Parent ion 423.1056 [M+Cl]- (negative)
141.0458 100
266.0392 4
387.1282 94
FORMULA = C22H20N4OS
FRAGMENTS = 387.1282 C22H19N4OS-; 266.0392 C14H8N3OS-; 141.0458 C9H5N2-
SMILES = O=C(c1csc(-c2cc3ccccc3[nH]2)n1)N1CCN(c2ccccc2)CC1
INSTRUMENT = Orbitrap ID-X, MSn scans merged into one pseudo-MS2
COLLISION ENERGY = NCE 15/20/40/60 merged
